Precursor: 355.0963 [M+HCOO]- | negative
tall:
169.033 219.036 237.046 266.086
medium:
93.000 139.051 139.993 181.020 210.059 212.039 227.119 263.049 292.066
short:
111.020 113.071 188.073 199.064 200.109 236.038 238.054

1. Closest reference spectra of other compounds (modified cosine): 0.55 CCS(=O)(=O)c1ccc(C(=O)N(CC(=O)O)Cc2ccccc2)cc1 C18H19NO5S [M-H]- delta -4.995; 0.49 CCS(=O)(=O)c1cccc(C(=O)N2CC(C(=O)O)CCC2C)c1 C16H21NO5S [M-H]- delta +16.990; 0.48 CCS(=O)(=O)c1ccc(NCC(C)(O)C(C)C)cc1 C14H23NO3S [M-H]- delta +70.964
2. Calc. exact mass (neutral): 310.0987
3. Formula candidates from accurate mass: C13H20ClFO5 (-0.7 ppm), C14H18N2O4S (-2.0 ppm), C17H14N2O4 (+8.8 ppm); 55 CHNOPSFCl formulas within 10 ppm
4. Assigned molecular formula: C14H18N2O4S
5. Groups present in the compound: amide; sulfone; benzene ring; pyrrolidine
6. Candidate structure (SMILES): CCS(=O)(=O)c1ccc(C(=O)N2CCCC2C(N)=O)cc1
7. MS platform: Bruker timsTOF Pro 2
8. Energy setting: 40 eV
9. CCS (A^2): 174.3
